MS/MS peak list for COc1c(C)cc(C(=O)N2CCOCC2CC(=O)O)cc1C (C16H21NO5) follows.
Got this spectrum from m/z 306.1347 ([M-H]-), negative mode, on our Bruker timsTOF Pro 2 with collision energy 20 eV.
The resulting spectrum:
strong (>30%): 262.143 306.135
weak (<5%): 179.073 202.089
